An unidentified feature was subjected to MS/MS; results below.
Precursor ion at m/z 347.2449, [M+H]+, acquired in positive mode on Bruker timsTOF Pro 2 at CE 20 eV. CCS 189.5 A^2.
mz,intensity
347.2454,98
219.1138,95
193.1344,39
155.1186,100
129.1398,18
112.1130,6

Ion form [M+H]+; neutral M computed as 347.2449 - 1.0073 = 346.2376.
Candidates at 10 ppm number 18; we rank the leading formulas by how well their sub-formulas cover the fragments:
C19H30N4O2 +2.2 ppm, 100%
C12H27FN10O +6.6 ppm, 63%
C14H31ClN8 +4.6 ppm, 61%
C9H28F2N10O2 +3.3 ppm, 59%
Fragment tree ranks C19H30N4O2 first (+2.2 ppm, RDBE 7).
Product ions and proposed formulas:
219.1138 C12H15N2O2+, loss of C7H16N2
193.1344 C11H17N2O+, loss of C8H14N2O
155.1186 C8H15N2O+, loss of C11H16N2O
129.1398 C7H17N2+, loss of C12H14N2O2
112.1130 C7H14N+, loss of C12H17N3O2
Taken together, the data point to CCN1CCCC(NC(=O)NC2CCN(c3ccccc3OC)C2)C1 (C19H30N4O2).
